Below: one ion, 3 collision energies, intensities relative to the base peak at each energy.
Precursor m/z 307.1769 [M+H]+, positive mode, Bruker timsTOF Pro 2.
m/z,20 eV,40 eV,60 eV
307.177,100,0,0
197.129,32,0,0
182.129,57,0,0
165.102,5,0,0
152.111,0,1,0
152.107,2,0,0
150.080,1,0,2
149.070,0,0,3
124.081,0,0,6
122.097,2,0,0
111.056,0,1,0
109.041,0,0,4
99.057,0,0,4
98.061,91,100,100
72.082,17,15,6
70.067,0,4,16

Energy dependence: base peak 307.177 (C15H23N4O3+) at low CE -> 98.061 (C5H8NO+) at high CE.
Question: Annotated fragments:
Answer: 197.129 C10H17N2O2+; 182.129 C9H16N3O+; 98.061 C5H8NO+; 72.082 C4H10N+; 70.067 C4H8N+
Question: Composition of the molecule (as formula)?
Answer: C15H22N4O3
Question: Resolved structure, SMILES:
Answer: CC(C)C(NC(=O)C1CCCC(=O)N1)c1nc(C2CC2)no1
